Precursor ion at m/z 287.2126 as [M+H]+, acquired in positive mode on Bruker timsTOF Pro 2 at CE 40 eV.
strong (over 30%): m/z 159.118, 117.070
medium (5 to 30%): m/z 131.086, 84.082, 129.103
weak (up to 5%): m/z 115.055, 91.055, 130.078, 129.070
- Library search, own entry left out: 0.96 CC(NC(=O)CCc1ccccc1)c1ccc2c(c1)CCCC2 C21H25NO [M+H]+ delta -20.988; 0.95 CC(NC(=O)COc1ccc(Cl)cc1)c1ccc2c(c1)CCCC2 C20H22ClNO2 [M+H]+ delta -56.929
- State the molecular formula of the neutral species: C18H26N2O
- Can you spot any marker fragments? 91.055 = benzyl/tropylium
- Which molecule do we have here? 3-{[1-(5,6,7,8-tetrahydronaphthalen-2-yl)ethyl]amino}azepan-2-one
- Predicted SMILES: O=C1NCCCCC1NC(C)c1ccc2c(c1)CCCC2
